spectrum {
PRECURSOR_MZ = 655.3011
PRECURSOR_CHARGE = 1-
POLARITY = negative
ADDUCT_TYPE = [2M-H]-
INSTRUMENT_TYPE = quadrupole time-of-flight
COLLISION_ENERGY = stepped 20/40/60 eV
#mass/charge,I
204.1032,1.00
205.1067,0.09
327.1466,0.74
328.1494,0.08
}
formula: C17H20N4O3
smiles: Cn1cc(NC(=O)N2CCC(c3ccccc3C(=O)O)CC2)cn1
